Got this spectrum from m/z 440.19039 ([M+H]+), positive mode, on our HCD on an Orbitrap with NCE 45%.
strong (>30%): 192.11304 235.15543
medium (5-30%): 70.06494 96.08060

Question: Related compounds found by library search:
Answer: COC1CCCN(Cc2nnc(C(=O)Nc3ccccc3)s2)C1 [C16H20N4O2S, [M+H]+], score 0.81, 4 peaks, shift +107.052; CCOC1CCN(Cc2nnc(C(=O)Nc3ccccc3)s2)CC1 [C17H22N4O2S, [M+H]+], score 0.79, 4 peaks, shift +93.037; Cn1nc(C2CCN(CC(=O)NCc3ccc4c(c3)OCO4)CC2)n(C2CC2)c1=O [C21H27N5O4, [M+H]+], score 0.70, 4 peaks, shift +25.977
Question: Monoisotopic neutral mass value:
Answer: 439.1831
Question: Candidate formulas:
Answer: C20H24F3N5O3 (0.0 ppm), C27H31Cl2N (-0.6 ppm), C12H26ClF4N9O2 (-0.7 ppm), C15H25ClF3N9O (+1.9 ppm), C19H28F3NO7 (+3.0 ppm); 77 CHNOPSFCl formulas within 5 ppm
Question: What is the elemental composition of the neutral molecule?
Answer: C20H24F3N5O3
Question: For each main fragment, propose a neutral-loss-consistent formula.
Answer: 235.15543 C12H19N4O+; 192.11304 C10H14N3O+; 96.08060 C6H10N+; 70.06494 C4H8N+
Question: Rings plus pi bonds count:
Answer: 10
Question: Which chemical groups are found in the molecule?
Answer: amide; tertiary amine; benzene ring; piperidine; trifluoromethyl
Question: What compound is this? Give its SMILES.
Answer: Cn1nc(C2CCN(CC(=O)Nc3ccc(OC(F)(F)F)cc3)CC2)n(C2CC2)c1=O
